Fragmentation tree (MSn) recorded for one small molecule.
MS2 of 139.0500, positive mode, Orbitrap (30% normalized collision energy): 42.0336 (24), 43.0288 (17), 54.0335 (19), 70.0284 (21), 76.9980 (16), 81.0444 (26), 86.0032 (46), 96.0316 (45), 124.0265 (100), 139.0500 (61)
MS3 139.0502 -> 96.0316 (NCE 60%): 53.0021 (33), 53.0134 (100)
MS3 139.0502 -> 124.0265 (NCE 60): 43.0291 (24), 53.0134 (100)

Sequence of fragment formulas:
C6H7N2O2+ -(C2H3O)-> C4H4N2O+
C6H7N2O2+ -(CH3)-> C5H4N2O2+
adduct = [M+H-H2O]+
formula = C6H8N2O3
smiles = COc1cc(C(=O)O)nn1C
